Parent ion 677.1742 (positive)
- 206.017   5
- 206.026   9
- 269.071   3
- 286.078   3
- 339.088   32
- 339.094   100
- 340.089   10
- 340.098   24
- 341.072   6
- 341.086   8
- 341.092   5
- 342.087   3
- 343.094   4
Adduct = [2M+H]+
Formula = C17H14N4O2S
Rdbe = 13
Instrument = Bruker timsTOF Pro 2
Collision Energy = 40 eV
Ccs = 265.1
